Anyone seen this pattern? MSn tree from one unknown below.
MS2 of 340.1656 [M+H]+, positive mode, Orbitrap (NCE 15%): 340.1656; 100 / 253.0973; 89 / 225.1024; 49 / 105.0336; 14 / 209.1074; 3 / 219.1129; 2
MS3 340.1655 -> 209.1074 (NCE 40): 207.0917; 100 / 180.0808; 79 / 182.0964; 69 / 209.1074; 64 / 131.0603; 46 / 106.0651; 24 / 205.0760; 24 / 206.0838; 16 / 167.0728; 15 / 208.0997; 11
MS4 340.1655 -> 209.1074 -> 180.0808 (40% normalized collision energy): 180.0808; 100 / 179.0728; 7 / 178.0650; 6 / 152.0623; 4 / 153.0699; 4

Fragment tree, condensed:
C19H22N3O3+ -(C5H9NO3)-> C14H13N2+ -(CH3N)-> C13H10N+
formula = C19H21N3O3
smiles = O=C(NC(Cc1cccnc1)C(=O)NC1CCOC1)c1ccccc1
